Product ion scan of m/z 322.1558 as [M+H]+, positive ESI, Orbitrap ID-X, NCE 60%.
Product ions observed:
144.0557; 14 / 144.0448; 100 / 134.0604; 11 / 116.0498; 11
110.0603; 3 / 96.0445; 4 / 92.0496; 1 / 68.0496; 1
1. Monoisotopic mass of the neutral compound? 321.1477
2. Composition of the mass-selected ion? C19H20N3O2+
3. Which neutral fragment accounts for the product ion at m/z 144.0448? C10H14N2O
4. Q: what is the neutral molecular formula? C19H19N3O2
5. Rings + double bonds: 12
6. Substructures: amide, benzene ring, pyridine, indole, pyrrolidine
7. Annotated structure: Cc1ccc(OC2CCN(C(=O)c3ccc4cc[nH]c4c3)C2)nc1
